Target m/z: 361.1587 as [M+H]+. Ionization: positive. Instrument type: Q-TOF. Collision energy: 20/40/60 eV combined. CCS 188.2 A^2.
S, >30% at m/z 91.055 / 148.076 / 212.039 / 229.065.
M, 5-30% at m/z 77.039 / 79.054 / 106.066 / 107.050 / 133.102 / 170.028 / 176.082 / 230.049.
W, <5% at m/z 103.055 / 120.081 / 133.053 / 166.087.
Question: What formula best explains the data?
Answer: C19H24N2O3S
Question: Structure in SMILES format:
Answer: CC(=O)Nc1cc(S(=O)(=O)NC(C)CCc2ccccc2)ccc1C
